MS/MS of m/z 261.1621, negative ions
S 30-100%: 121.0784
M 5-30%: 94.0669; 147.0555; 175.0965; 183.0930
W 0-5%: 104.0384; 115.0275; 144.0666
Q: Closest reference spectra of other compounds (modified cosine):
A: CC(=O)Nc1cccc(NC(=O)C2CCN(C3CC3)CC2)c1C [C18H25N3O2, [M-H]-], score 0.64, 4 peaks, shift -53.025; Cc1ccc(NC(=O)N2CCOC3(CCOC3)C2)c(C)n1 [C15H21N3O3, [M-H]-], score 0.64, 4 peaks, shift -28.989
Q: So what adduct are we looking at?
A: [M-H]-
Q: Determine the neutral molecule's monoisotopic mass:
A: 262.1681
Q: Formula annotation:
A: C15H22N2O2
Q: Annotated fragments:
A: 183.0930 C12H11N2-, 147.0555 C8H7N2O-, 121.0784 C7H9N2-, 104.0384 C6H4N2-, 94.0669 C6H8N-
Q: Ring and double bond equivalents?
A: 6
Q: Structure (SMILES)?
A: Cc1nc(C)ccc1NC(=O)C1CCCOC1CC
Q: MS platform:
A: Bruker timsTOF Pro 2
Q: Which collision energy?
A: 60 eV
Q: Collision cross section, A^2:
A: 167.8
